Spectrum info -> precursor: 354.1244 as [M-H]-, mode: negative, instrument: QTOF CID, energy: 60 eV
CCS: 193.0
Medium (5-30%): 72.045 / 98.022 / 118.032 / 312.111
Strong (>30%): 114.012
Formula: C16H22ClN3O4
Smiles: CC(=O)N(CC(=O)O)C1CCCN(C(=O)c2cc(Cl)cn2C)CC1
Name: 2-{N-[1-(4-chloro-1-methyl-1H-pyrrole-2-carbonyl)azepan-4-yl]acetamido}acetic acid
